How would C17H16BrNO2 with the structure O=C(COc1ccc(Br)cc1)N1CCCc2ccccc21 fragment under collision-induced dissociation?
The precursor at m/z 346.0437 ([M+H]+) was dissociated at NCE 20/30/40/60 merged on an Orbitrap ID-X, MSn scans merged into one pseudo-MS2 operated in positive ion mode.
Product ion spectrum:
High (>30%): 174.091 / 146.096 / 346.043 / 118.065 / 91.054 | Mid (5-30%): 146.060 / 132.081 / 133.088 / 130.065 / 175.099 / 133.052 / 131.073
